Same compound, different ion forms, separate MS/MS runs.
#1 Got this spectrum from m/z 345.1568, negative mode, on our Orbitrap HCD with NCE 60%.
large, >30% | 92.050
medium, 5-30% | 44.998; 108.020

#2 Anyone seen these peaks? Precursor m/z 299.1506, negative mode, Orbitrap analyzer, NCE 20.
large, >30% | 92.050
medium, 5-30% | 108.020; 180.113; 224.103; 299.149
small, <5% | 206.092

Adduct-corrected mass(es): 300.1586 from 345.1568 as [M+HCOO]-, 300.1579 from 299.1506 as [M-H]-.
- What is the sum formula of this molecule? C16H20N4O2
- Fragment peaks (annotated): from the [M+HCOO]- precursor, 108.020 C4H2N3O-; 92.050 C6H6N-
- Putative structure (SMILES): O=C(Nc1ccccc1)Nc1cnn(CC2CCOCC2)c1
